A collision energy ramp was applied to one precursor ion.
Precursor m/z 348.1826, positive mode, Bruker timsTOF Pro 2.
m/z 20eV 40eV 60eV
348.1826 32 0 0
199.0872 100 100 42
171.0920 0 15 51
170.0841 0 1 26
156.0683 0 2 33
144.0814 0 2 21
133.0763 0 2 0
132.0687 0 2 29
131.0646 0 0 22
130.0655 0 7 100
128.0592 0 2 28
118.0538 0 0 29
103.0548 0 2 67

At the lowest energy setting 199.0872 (C12H11N2O+) is the base peak; at the highest, 130.0655 (C9H8N+) is.
Precursor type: [M+H]+
Main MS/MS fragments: 199.0872 C12H11N2O+, 171.0920 C11H11N2+, 170.0841 C11H10N2+, 156.0683 C10H8N2+, 144.0814 C10H10N+, 132.0687 C8H8N2+, 130.0655 C9H8N+, 118.0538 C7H6N2+
MolecularFormula: C20H21N5O
Any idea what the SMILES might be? c1(C)cc(C)nn1-c1ccc(C(=O)N2CCC(c3ncccn3)C2)cc1
What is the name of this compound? 2-{1-[4-(3,5-dimethyl-1H-pyrazol-1-yl)benzoyl]pyrrolidin-3-yl}pyrimidine
